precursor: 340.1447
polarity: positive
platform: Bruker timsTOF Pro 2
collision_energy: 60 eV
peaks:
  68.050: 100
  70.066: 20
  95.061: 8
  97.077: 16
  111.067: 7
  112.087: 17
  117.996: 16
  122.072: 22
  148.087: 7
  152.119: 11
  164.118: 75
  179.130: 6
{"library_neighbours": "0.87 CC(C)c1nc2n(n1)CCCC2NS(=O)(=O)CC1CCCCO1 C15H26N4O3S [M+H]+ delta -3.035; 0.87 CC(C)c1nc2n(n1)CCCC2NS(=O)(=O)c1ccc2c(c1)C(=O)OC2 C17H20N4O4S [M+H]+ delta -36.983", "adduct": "[M+H]+", "formula": "C14H21N5O3S", "fragments": "164.118 C9H14N3+; 122.072 C6H8N3+; 68.050 C4H6N+", "smiles": "Cc1noc(C)c1S(=O)(=O)NC1CCCn2nc(C(C)C)nc21"}
